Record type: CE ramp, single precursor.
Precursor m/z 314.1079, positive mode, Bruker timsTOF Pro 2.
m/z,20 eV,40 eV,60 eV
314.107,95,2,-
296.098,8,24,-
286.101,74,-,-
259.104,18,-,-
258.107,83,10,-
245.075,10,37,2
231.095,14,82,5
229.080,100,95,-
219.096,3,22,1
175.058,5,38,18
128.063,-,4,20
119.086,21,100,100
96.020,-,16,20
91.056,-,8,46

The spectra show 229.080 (C13H13N2S+) as the strongest signal at low energy, with 119.086 (C9H11+) taking its place at high energy.
Adduct	[M+H]+
Fragments	296.098 C15H14N5S+, 245.075 C13H13N2OS+, 229.080 C13H13N2S+, 219.096 C12H15N2S+, 119.086 C9H11+, 96.020 C3H2N3O+, 91.056 C7H7+
Formula	C15H15N5OS
Smiles	Cc1ccc(Cc2cnc(NC(=O)c3c[nH]nn3)s2)cc1C
